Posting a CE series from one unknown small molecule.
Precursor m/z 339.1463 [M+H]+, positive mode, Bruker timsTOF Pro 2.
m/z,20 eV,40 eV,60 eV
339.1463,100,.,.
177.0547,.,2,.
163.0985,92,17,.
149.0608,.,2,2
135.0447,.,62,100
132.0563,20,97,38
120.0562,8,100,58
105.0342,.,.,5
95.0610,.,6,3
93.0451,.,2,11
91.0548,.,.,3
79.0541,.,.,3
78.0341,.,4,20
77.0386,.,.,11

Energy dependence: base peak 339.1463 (C18H19N4O3+) at low CE -> 135.0447 (C8H7O2+) at high CE.
For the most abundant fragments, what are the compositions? 163.0985 C8H11N4+; 135.0447 C8H7O2+; 132.0563 C7H6N3+; 120.0562 C6H6N3+; 78.0341 C5H4N+; 77.0386 C6H5+. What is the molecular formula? C18H18N4O3. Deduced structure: c1cc(CCC(=O)N(C)Cc2nnc3ccccn23)cc2c1OCO2.
